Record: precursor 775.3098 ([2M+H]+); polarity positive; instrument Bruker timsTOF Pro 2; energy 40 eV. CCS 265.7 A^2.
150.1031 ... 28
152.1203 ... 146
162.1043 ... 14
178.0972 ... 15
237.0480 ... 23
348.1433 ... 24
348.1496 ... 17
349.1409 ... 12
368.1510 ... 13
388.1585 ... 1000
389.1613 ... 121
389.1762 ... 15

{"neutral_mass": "387.1507", "formula": "C19H19F2N5O2", "fragments": "388.1585 C19H20F2N5O2+", "smiles": "O=C(c1c[nH]nc1-c1cccc(OC(F)F)c1)N1CCC(c2ccn[nH]2)CC1"}
